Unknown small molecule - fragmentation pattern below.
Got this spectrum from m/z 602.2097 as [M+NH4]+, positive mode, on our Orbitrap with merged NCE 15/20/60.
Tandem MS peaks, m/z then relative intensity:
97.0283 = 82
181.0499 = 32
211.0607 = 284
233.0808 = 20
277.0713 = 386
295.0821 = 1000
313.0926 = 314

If [M+NH4]+ is correct, the neutral compound is 602.2097 - 18.0338 = 584.1759 Da.
My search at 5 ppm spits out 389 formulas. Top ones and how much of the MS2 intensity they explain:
C33H26F2N2O6 0.0 ppm, 100%
C30H29N6O3PS -0.1 ppm, 100%
C20H28N10O9S -0.5 ppm, 100%
C26H32O15 +3.0 ppm, 100%
Rather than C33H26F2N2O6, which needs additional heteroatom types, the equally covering C26H32O15 is selected (+3.0 ppm, RDBE 11).
Fragment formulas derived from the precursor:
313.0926 C14H17O8+, loss of C12H19NO7
295.0821 C14H15O7+, loss of C12H21NO8
277.0713 C14H13O6+, loss of C12H23NO9
211.0607 C10H11O5+, loss of C16H25NO10
181.0499 C9H9O4+, loss of C17H27NO11
97.0283 C5H5O2+, loss of C21H31NO13
Cleaved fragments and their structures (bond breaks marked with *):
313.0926 *C1OCC(O)(COC(=O)c2cc(OC)c(O)c(OC)c2)C1O
211.0607 *COC(=O)c1cc(OC)c(O)c(OC)c1
181.0499 *C(=O)c1cc(OC)c(O)c(OC)c1
Which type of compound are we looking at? Hydrolyzable tannins
The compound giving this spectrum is Seguinoside F, C26H32O15, SMILES COc1cc(C(=O)OCC2(O)COC(OC3C(Oc4ccc(O)cc4)OC(CO)C(O)C3O)C2O)cc(OC)c1O.
Spatial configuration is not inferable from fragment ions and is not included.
